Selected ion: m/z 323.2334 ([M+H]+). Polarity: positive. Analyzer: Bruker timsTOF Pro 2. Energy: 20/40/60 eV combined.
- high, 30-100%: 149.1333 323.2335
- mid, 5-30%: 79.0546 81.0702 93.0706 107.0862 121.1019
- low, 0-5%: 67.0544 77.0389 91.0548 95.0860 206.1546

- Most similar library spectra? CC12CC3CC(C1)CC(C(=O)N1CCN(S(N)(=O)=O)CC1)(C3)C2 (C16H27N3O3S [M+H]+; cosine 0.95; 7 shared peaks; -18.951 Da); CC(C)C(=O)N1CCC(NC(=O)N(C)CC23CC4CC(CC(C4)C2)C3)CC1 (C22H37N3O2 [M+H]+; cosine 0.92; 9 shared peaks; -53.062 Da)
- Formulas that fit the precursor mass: C18H30N2O3 (+1.5 ppm), C16H35O4P (-3.6 ppm), C13H31ClN6O (+4.1 ppm), C15H34N2O3S (-9.0 ppm), C13H28F2N6O (-9.8 ppm); 16 CHNOPSFCl formulas within 10 ppm
- Suggest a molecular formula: C18H30N2O3
- SMILES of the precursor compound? CN(CC12CC3CC(CC(C3)C1)C2)C(=O)NCC1COCCO1
